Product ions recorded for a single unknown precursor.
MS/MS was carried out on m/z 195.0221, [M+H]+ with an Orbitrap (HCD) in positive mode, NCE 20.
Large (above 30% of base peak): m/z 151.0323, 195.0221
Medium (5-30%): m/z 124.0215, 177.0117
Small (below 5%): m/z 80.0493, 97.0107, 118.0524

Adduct [M+H]+ -> M = 195.0221 - 1.0073 = 194.0148 Da
A 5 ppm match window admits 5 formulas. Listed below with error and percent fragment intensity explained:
C8H6N2O2S -0.9 ppm, 100%
C7H8ClFO3 +1.2 ppm, 66%
C6H8FO4P +2.1 ppm, 0%
C8H3F5 -3.4 ppm, 0%
C5H4F2N2O4 +4.7 ppm, 0%
The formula C8H6N2O2S best accounts for the observed fragments, at -0.9 ppm and RDBE 7.
My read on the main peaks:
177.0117 C8H5N2OS+, loss of water (H2O)
151.0323 C7H7N2S+, loss of carbon dioxide (CO2)
Which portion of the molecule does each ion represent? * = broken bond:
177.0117 *C(=O)c1ccc(-c2ccn[nH]2)s1
151.0323 *c1ccc(-c2ccn[nH]2)s1
Final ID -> O=C(O)c1ccc(-c2ccn[nH]2)s1 | C8H6N2O2S
